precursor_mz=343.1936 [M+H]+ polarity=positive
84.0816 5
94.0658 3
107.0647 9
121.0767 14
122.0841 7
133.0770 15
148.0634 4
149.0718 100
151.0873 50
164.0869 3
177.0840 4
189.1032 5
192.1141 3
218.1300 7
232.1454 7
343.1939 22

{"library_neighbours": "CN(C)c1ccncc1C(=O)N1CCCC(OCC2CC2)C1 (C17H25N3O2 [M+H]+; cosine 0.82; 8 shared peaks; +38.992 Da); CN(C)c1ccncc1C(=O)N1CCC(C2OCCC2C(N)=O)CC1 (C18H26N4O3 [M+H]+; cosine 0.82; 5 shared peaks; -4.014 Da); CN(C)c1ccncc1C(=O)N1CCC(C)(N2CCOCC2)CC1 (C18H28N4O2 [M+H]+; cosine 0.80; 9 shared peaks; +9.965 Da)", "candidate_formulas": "C21H27ClN2 (+0.1 ppm), C19H23FN4O (+2.1 ppm), C11H30N6O2S2 (-2.5 ppm); 42 CHNOPSFCl formulas within 10 ppm", "formula": "C19H23FN4O", "fragments": "232.1454 C13H18N3O+; 151.0873 C8H11N2O+; 149.0718 C8H9N2O+", "smiles": "n1ccc(N(C)C)c(C(=O)N2CCC(Nc3ccc(F)cc3)CC2)c1", "name": "3-{4-[(4-fluorophenyl)amino]piperidine-1-carbonyl}-N,N-dimethylpyridin-4-amine", "instrument": "Bruker timsTOF Pro 2", "collision_energy": "40 eV", "ccs": "188.7"}
